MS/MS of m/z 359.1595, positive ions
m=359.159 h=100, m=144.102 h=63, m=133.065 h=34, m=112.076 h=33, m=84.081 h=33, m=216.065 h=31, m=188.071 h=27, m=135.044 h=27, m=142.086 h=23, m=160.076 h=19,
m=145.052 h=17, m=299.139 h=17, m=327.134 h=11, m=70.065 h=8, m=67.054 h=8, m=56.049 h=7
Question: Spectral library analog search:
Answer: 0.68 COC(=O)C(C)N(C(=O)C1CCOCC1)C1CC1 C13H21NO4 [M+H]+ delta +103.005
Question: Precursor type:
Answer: [M+H]+
Question: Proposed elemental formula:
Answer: C19H22N2O5
Question: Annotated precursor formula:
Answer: C19H23N2O5+
Question: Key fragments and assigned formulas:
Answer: 144.102 C7H14NO2+; 112.076 C6H10NO+; 84.081 C5H10N+
Question: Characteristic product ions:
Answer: 84.081 = tetrahydropyridinium (piperidine type)
Question: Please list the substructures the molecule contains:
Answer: ester, amide, methoxy, benzene ring, piperidine
Question: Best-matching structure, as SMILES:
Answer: COC(=O)C1CCN(C(=O)Cc2cc(-c3ccc(OC)cc3)on2)CC1
Question: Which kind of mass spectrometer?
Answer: Orbitrap ID-X
Question: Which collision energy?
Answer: merged NCE 20/30/60
